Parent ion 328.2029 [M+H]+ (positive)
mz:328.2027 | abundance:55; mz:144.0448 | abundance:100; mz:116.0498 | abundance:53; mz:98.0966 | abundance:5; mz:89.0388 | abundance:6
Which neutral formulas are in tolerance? C17H30NO3P (-2.2 ppm), C19H25N3O2 (+2.9 ppm), C14H26ClN7 (+5.5 ppm), C15H31ClFNO3 (-6.2 ppm); 27 CHNOPSFCl formulas within 10 ppm
What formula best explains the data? C19H25N3O2
Which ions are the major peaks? 144.0448 C9H6NO+, 116.0498 C8H6N+, 98.0966 C6H12N+
Give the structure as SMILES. O=C(NC1CCN(CC2CCOC2)CC1)c1ccc2[nH]ccc2c1
MS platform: Bruker timsTOF Pro 2
Collision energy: stepped 20/40/60 eV
Collision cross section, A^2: 183.6
